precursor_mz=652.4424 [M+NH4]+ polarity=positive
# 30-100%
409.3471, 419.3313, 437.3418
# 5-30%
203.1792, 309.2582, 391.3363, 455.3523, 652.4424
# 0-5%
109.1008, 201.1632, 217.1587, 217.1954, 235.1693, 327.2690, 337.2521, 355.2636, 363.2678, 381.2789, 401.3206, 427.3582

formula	C36H58O9
fragments	455.3523 C30H47O3+, 437.3418 C30H45O2+, 419.3313 C30H43O+, 409.3471 C29H45O+, 391.3363 C29H43+
class	Lipids and lipid-like molecules > Steroids and steroid derivatives > Cucurbitacins
np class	Terpenoids / Triterpenoids / Cucurbitane triterpenoids
name	Momordicoside L
smiles	CC(CC=CC(C)(C)O)C1CCC2(C)C3C(OC4OC(CO)C(O)C(O)C4O)C=C4C(CCC(O)C4(C)C)C3(C=O)CCC12C
instrument	Orbitrap ID-X
collision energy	15% (normalized)
